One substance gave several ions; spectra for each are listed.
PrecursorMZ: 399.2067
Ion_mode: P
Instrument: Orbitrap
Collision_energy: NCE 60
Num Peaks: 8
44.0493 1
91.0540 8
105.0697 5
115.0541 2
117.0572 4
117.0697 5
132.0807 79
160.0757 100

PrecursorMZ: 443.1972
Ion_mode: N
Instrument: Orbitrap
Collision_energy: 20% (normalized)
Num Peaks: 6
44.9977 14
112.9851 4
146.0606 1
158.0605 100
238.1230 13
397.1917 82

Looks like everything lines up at 398.1994 from 399.2067 as [M+H]+, 398.1990 from 443.1972 as [M+HCOO]- neutral.
Identify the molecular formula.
C26H26N2O2
MS2 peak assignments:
from the [M+H]+ precursor, 160.0757 C10H10NO+, 132.0807 C9H10N+, 117.0697 C9H9+, 105.0697 C8H9+, 91.0540 C7H7+
Q: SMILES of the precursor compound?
CC(NC(=O)C(Cc1ccccc1)Cc1ccccc1)c1ccc2c(c1)CC(=O)N2
